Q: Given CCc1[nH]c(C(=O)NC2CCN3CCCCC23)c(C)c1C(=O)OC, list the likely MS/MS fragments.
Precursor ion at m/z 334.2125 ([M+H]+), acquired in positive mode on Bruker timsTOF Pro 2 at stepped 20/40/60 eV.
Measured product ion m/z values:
77.0394	0.03
79.0550	0.04
96.0817	0.16
106.0662	0.07
122.0970	0.09
124.1131	0.49
134.0607	0.10
136.0763	0.03
141.1394	0.51
162.0558	0.13
167.1187	0.44
168.1028	0.02
194.0820	1.00
334.2130	0.95
CCS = 189.4
